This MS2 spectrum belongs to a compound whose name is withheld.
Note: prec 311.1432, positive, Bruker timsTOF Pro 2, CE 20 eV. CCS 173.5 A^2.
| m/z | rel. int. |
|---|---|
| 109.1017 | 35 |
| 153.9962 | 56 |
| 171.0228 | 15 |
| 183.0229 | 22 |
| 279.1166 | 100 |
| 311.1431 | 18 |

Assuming [M+H]+, subtracting the adduct gives 311.1432 - 1.0073 = 310.1359 Da for the neutral.
The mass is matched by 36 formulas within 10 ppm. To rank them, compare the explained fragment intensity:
C15H22N2O3S +2.6 ppm, 100%
C10H23ClN6OS +5.4 ppm, 100%
C23H18O +0.5 ppm, 75%
C15H19F5O +1.0 ppm, 75%
Rather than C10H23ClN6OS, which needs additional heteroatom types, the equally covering C15H22N2O3S is selected (+2.6 ppm, RDBE 6).
Subformula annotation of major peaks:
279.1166 C14H19N2O2S+, loss of methanol (CH4O)
153.9962 C6H4NO2S+, loss of C9H19NO
109.1017 C8H13+, loss of C7H10N2O3S
Matched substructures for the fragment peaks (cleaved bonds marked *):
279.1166 *CC1(CCC)CCCN1C(=O)c1cc(C(N)=O)cs1
153.9962 *C(=O)c1cc(C(N)=O)cs1
All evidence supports C15H22N2O3S with the connectivity CCCC1(COC)CCCN1C(=O)c1cc(C(N)=O)cs1.
